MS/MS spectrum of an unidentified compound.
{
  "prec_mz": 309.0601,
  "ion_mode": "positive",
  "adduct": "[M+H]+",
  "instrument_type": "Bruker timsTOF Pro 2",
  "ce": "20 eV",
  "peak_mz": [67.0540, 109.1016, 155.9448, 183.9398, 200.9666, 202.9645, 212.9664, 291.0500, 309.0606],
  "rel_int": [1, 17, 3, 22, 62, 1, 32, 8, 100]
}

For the [M+H]+ case the neutral comes to 309.0601 - 1.0073 = 308.0528 Da.
Elemental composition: C14H17BrN2O, +1.3 ppm, RDBE 7.
Going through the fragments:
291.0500 C14H16BrN2+, loss of water (H2O)
212.9664 C7H6BrN2O+, loss of C7H12
200.9666 C6H6BrN2O+, loss of C8H12
183.9398 C6H3BrNO+, loss of C8H15N
109.1016 C8H13+, loss of C6H5BrN2O
Here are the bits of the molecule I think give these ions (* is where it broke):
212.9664 *CN(*)C(=O)c1ncccc1Br
200.9666 *N(*)C(=O)c1ncccc1Br
183.9398 *C(=O)c1ncccc1Br
109.1016 *CCCC1(*)CCCC1
The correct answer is 1-(3-bromopyridine-2-carbonyl)-1-azaspiro[4.4]nonane, C14H17BrN2O, SMILES O=C(c1ncccc1Br)N1CCCC12CCCC2.
